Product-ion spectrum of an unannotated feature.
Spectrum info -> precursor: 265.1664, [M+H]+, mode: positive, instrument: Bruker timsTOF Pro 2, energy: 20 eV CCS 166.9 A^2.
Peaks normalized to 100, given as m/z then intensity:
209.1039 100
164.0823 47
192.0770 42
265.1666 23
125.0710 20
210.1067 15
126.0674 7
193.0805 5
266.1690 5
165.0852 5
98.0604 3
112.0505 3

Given [M+H]+, one obtains M = 265.1664 - 1.0073 = 264.1591 Da.
Within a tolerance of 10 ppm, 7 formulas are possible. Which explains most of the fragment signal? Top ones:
C13H20N4O2 +1.9 ppm, 88%
C13H28OS2 +3.7 ppm, 40%
C8H21ClN8 +5.1 ppm, 75%
Flag: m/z 126.0674 has no C8H21ClN8-derived formula; C13H20N4O2 gives C5H8N3O+.
Most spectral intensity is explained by C13H20N4O2; it sits at +1.9 ppm with RDBE 6.
Assigned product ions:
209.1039 C9H13N4O2+, loss of butene (C4H8)
192.0770 C9H10N3O2+, loss of C4H11N
164.0823 C8H10N3O+, loss of C5H11NO
126.0674 C5H8N3O+, loss of C8H13NO
Matched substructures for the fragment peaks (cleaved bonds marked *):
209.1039 *Oc1cncc(NCC2CCC(=O)N2)n1
164.0823 *Nc1cncc(OCC(C)C)n1
The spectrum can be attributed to 5-({[6-(2-methylpropoxy)pyrazin-2-yl]amino}methyl)pyrrolidin-2-one, C13H20N4O2, CC(C)COc1cncc(NCC2CCC(=O)N2)n1.
